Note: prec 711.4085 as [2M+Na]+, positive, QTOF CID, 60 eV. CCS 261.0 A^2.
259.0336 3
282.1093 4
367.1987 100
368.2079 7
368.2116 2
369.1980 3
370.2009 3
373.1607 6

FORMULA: C20H28N2O3
FRAGMENTS: 367.1987 C20H28N2NaO3+; 282.1093 C15H17NNaO3+
SMILES: COC(=O)C1CCCC1NC(C(=O)N1CCCCC1)c1ccccc1
